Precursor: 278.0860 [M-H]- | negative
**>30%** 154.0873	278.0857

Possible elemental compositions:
C12H11F2N5O (+0.4 ppm), C14H17NO3S (+1.3 ppm), C11H15F2NO5 (+5.2 ppm), C9H17F4NO2S (+6.0 ppm), C11H16ClF2N3O (-6.2 ppm); 24 CHNOPSFCl formulas within 10 ppm
Molecular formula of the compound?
C14H17NO3S
Double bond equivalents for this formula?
7
Structural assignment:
O=C(Cc1ccsc1)NC1C2CCC(C2)C1C(=O)O
Any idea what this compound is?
3-[2-(thiophen-3-yl)acetamido]bicyclo[2.2.1]heptane-2-carboxylic acid
Instrument:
Bruker timsTOF Pro 2
Which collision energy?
20 eV
CCS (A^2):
167.4
